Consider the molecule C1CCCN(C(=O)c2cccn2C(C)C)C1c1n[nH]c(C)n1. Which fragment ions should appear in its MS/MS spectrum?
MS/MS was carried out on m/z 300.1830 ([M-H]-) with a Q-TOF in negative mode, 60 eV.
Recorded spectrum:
Mass      Rel. Int.
66.0339   12.6
91.0299   3.1
92.0489   5.3
95.0478   81.0
96.0560   18.8
108.0560  5.8
109.0397  41.8
120.0552  3.1
121.0645  100.0
131.0472  3.1
132.0567  62.8
134.0714  21.7
136.0881  5.3
146.0716  9.9
148.0877  15.8
165.1155  44.1
CCS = 187.3
